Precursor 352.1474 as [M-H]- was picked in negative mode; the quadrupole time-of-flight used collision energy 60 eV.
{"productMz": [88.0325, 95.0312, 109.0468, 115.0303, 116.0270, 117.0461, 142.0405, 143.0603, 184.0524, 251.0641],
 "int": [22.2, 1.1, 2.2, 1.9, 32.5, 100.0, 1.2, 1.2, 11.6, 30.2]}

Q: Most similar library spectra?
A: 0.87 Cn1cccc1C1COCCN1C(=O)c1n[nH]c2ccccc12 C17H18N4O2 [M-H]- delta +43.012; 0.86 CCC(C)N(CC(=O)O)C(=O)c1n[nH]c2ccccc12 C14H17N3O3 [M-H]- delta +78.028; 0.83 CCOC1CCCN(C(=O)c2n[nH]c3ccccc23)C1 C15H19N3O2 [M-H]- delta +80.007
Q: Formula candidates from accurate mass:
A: C20H20FN3O2 (+2.0 ppm), C10H21F2N9OS (-3.1 ppm), C10H24N7O5P (-8.4 ppm); 55 CHNOPSFCl formulas within 10 ppm
Q: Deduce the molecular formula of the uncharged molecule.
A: C20H20FN3O2
Q: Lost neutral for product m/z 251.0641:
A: C5H11NO
Q: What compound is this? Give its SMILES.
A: O=C(c1n[nH]c2ccccc12)N(Cc1cccc(F)c1)CC1CCCO1
